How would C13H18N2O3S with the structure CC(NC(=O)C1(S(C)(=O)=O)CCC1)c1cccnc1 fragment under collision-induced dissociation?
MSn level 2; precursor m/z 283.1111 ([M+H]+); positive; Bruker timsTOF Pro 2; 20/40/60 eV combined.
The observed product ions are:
77.0396 5 <C6H5+>, 78.0350 7 <C5H4N+>, 79.0550 3, 80.0503 15 <C5H6N+>, 93.0583 2 <C6H7N+>,
94.0659 3 <C6H8N+>, 104.0502 8 <C7H6N+>, 105.0570 7 <C7H7N+>, 106.0656 100 <C7H8N+>, 118.0642 3,
121.0767 75 <C7H9N2+>, 132.0809 22, 149.0716 7 <C8H9N2O+>, 160.0742 7 <C10H10NO+>, 161.0275 3,
161.0805 9 <C10H11NO+>, 178.0540 5, 189.1028 6, 203.1185 7, 283.1120 94
Collision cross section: 163.0
